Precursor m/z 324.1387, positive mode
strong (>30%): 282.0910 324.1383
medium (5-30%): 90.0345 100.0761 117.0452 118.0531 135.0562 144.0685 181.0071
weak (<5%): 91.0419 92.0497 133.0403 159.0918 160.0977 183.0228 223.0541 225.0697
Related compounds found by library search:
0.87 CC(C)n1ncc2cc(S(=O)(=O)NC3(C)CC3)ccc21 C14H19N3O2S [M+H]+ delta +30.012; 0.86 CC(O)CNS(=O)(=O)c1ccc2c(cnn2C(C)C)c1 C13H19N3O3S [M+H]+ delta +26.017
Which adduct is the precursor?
[M+H]+
Which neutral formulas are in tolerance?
C14H26ClNO3S (-2.4 ppm), C13H15F2N7O (+2.5 ppm), C15H21N3O3S (+3.3 ppm), C14H24Cl2FN3 (-5.3 ppm), C17H22ClNO3 (+8.1 ppm); 41 CHNOPSFCl formulas within 10 ppm
Empirical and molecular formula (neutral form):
C15H21N3O3S
Top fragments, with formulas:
282.0910 C12H16N3O3S+; 118.0531 C7H6N2+; 100.0761 C5H10NO+
Moieties:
sulfonamide, benzene ring, morpholine, pyrazole
2D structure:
CC1COCCN1S(=O)(=O)c1ccc2c(cnn2C(C)C)c1
Record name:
5-{[(3R)-3-methylmorpholin-4-yl]sulfonyl}-1-(propan-2-yl)-1H-indazole
MS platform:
Bruker timsTOF Pro 2
Energy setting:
20/40/60 eV combined
Collision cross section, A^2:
180.3
